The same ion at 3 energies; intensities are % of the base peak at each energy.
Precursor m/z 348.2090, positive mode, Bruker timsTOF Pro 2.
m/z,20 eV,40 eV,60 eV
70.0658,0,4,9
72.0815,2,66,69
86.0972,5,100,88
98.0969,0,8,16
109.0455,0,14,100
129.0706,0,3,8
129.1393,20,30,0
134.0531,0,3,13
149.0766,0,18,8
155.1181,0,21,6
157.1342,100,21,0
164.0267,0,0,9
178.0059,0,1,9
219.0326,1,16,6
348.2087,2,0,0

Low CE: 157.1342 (C8H17N2O+) most intense. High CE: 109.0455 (C7H6F+) most intense.
Question: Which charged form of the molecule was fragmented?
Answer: [M+H]+
Question: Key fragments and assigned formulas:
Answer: 157.1342 C8H17N2O+, 155.1181 C8H15N2O+, 149.0766 C10H10F+, 134.0531 C9H7F+, 129.1393 C7H17N2+, 109.0455 C7H6F+, 98.0969 C6H12N+, 86.0972 C5H12N+
Question: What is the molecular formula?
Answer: C19H26FN3O2
Question: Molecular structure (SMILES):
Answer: CCCN1CCCN(C(=O)NC2CC(c3ccccc3F)C2)CC1=O
